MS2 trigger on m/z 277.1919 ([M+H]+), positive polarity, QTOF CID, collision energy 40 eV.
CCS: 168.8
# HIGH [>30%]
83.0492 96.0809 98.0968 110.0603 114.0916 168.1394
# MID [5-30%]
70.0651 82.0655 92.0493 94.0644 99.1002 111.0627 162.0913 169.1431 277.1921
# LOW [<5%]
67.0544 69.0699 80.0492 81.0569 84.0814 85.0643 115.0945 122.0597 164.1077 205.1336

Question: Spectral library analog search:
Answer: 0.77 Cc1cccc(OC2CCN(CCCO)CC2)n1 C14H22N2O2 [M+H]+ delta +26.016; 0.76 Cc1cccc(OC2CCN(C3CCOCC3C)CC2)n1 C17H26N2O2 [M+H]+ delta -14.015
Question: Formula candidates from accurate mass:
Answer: C13H25FN2O3 (-1.1 ppm), C16H24N2O2 (+3.1 ppm), C9H21FN8O (+8.6 ppm), C13H28N2O2S (-9.1 ppm); 8 CHNOPSFCl formulas within 10 ppm
Question: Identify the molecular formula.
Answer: C16H24N2O2
Question: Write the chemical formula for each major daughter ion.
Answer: 168.1394 C10H18NO+, 162.0913 C10H12NO+, 114.0916 C6H12NO+, 110.0603 C6H8NO+, 98.0968 C6H12N+, 96.0809 C6H10N+, 92.0493 C6H6N+, 83.0492 C5H7O+
Question: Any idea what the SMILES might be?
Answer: Cc1cccc(OC2CCN(CC3CCOC3)CC2)n1
